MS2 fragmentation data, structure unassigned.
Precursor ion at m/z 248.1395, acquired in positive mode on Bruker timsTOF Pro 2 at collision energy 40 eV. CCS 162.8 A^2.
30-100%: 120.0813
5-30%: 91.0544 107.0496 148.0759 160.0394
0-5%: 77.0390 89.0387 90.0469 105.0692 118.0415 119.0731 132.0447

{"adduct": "[M+H]+", "formula": "C13H17N3O2", "smiles": "C=CCNC(=O)NCc1ccc(C(=O)NC)cc1"}
